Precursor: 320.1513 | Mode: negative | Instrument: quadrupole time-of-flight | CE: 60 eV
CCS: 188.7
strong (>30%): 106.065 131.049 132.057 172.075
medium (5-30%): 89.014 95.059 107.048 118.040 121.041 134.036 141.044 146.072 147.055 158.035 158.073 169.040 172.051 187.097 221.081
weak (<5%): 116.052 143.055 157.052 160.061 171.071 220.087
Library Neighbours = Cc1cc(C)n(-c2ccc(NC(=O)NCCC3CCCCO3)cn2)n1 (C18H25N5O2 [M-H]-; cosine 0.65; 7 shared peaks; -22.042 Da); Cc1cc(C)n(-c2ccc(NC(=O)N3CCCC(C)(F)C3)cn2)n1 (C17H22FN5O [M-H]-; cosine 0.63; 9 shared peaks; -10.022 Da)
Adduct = [M-H]-
Neutral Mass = 321.1590
Candidate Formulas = C18H19N5O (-1.2 ppm), C15H20FN5O2 (-4.8 ppm), C12H23F4NO4 (+7.0 ppm); 25 CHNOPSFCl formulas within 10 ppm
Formula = C18H19N5O
Fragments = 187.097 C10H11N4-; 158.073 C9H8N3-; 147.055 C8H7N2O-; 141.044 C9H5N2-; 121.041 C6H5N2O-; 106.065 C7H8N-; 95.059 C5H7N2-; 89.014 C5HN2-
Smiles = c1(C)cc(C)n(-c2ccc(NC(=O)c3ccc(C)nc3C)cn2)n1
Name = N-[6-(3,5-dimethyl-1H-pyrazol-1-yl)pyridin-3-yl]-2,6-dimethylpyridine-3-carboxamide
